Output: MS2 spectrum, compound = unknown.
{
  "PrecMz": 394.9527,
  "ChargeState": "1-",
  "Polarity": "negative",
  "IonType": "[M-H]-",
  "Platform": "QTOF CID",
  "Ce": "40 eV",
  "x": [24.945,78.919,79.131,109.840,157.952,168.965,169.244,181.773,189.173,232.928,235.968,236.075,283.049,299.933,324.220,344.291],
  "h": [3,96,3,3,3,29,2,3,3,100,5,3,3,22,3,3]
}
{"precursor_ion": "C12H10BrF2N2O4S-", "fragments": "299.933 C10H7BrNO3S-; 232.928 C7H6BrO2S-; 168.965 C7H6Br-; 78.919 Br-", "formula": "C12H11BrF2N2O4S", "smiles": "c1(C)onc(OC(F)F)c1NS(=O)(=O)c1cc(Br)ccc1C"}
